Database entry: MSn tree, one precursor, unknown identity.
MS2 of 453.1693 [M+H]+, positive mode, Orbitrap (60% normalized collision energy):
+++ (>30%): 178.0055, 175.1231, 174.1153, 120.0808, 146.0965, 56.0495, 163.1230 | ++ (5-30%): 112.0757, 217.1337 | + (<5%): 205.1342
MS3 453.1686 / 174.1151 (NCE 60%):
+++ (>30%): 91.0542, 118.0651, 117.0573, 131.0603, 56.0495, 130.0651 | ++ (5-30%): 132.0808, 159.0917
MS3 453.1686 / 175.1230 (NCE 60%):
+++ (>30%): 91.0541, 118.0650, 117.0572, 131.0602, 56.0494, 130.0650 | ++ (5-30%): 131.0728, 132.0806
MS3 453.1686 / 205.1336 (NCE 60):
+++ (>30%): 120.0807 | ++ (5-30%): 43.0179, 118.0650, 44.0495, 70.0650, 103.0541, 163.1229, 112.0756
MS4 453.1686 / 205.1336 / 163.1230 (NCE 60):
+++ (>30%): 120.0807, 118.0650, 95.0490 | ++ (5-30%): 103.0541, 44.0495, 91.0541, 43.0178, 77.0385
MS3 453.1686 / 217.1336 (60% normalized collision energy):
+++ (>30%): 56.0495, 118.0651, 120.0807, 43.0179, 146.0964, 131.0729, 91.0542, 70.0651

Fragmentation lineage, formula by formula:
C24H26ClN4O3+, minus C13H12ClN2O3 gives C11H14N2+
C24H26ClN4O3+, minus C13H11ClN2O3 gives C11H15N2+
C24H26ClN4O3+, minus C12H9ClN2O2 gives C12H17N2O+, minus C2H2O gives C10H15N2+
C24H26ClN4O3+, minus C11H9ClN2O2 gives C13H17N2O+
Determine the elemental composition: C24H25ClN4O3
Elucidated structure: CC(=O)N1CCN(c2ccccc2CNC(=O)c2c(-c3ccccc3Cl)noc2C)CC1
